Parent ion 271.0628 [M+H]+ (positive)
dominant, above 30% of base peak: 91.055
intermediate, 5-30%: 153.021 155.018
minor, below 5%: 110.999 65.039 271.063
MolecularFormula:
C15H11ClN2O
Assign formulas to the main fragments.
153.021 C7H6ClN2+, 91.055 C7H7+
Which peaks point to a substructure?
91.055 = benzyl/tropylium
Putative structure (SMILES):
Clc1ccc(-c2noc(Cc3ccccc3)n2)cc1
Instrument:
Bruker timsTOF Pro 2
CE:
stepped 20/40/60 eV
CCS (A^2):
161.2
